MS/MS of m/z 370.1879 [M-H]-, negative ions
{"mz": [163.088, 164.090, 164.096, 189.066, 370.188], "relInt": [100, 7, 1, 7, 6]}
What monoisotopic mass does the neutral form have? 371.1957
Top-ranked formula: C19H25N5O3
Interpreted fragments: 189.066 C10H9N2O2-, 163.088 C9H11N2O-
Putative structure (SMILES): Cn1nccc1C1CC(NC(=O)NCC(=O)NCc2ccccc2)CCO1
Instrument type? Bruker timsTOF Pro 2
Which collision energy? 20 eV
CCS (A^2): 194.4
